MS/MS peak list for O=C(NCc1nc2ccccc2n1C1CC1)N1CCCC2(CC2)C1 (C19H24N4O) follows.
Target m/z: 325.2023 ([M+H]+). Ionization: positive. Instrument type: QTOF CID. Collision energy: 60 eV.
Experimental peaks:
171.0926 : 1.00 (C11H11N2+)
169.0770 : 0.54 (C11H9N2+)
156.0689 : 0.98 (C10H8N2+)
155.0627 : 0.06 (C10H7N2+)
145.0770 : 0.03 (C9H9N2+)
144.0815 : 0.04
143.0619 : 0.28 (C9H7N2+)
131.0619 : 0.46 (C8H7N2+)
129.0582 : 0.05 (C9H7N+)
129.0455 : 0.10 (C8H5N2+)
119.0610 : 0.05 (C7H7N2+)
118.0549 : 0.05 (C7H6N2+)
112.1127 : 0.04 (C7H14N+)
104.0510 : 0.08 (C7H6N+)
103.0552 : 0.04
102.0355 : 0.11 (C7H4N+)
95.0867 : 0.12 (C7H11+)
93.0710 : 0.04 (C7H9+)
77.0400 : 0.07 (C6H5+)
